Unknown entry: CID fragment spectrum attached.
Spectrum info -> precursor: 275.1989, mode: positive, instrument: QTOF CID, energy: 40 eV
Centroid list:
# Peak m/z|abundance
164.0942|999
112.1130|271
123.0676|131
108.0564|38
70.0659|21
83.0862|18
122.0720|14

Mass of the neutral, [M+H]+ basis: 275.1989 - 1.0073 = 274.1916 Da
Candidates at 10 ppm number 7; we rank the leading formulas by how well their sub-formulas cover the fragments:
C14H22N6 +3.8 ppm, 100%
C13H27ClN4 -2.9 ppm, 21%
C11H26N6S -8.5 ppm, 21%
The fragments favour C14H22N6 (+3.8 ppm; RDBE 7).
Annotated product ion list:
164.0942 C7H10N5+, loss of C7H13N
112.1130 C7H14N+, loss of C7H9N5
Cleavage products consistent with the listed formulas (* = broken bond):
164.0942 *Nc1cc(C)nc2nc(C)nn12
112.1130 *C(C)C1CCNCC1
Structure: Cc1cc(NC(C)C2CCNCC2)n2nc(C)nc2n1 (C14H22N6).
